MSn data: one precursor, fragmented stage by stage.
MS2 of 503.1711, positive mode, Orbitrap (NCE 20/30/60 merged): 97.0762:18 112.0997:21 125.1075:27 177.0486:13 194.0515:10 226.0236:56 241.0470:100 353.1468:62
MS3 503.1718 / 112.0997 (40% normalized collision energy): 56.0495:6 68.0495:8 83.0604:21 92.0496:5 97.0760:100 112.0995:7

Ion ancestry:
C23H31N6OS3+, minus C17H19N4OS3 gives C6H12N2+
1. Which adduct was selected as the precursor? [M+H]+
2. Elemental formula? C23H30N6OS3
3. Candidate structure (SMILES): CSc1cc(C)nc(SC)c1NC(=O)CN1CCN(CCSc2nc3ccccc3[nH]2)CC1
